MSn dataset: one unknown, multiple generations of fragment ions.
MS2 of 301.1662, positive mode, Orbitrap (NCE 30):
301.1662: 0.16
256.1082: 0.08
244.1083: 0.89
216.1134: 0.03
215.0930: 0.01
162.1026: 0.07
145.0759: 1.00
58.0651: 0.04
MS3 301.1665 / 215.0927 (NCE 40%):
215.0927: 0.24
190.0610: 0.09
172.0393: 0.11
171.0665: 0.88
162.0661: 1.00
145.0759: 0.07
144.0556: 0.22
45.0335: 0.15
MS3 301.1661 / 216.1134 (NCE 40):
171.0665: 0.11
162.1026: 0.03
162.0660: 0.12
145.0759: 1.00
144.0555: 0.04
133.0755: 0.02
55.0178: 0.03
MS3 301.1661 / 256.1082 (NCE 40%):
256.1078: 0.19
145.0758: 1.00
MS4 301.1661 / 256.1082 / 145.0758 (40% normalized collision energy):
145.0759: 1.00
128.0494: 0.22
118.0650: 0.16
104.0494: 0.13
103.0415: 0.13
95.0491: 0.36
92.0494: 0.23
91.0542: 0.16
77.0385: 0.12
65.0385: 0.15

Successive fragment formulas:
C16H21N4O2+, minus C4H7NO gives C12H14N3O+
C16H21N4O2+, minus C2H7N gives C14H14N3O2+, minus C5H5NO2 gives C9H9N2+
Q: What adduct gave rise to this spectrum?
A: [M+H]+
Q: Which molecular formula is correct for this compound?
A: C16H20N4O2
Q: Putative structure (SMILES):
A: CCN1CC(C(=O)NCc2nc3ccccc3n2C)CC1=O
